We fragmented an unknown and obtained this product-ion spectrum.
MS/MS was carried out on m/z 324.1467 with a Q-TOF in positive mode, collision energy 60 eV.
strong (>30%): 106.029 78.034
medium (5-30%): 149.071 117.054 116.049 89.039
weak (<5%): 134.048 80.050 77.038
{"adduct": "[M+H]+", "neutral_mass": "323.1382", "diagnostic_ions": "77.038 = phenyl", "formula": "C17H17N5O2", "smiles": "N#Cc1cccc(CNC(=O)NCCNC(=O)c2cccnc2)c1", "name": "N-[2-({[(3-cyanophenyl)methyl]carbamoyl}amino)ethyl]pyridine-3-carboxamide"}
